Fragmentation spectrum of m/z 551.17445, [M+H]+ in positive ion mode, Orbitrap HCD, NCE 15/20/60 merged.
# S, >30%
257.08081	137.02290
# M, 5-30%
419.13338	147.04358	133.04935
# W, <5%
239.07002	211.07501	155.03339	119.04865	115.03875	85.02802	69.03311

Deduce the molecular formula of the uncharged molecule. C26H30O13. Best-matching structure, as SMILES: O=C(C=Cc1ccc(O)cc1)c1ccc(OC2OC(CO)C(O)C(O)C2OC2OCC(O)(CO)C2O)cc1O. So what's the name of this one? Licraside. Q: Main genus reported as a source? Glycyrrhiza.
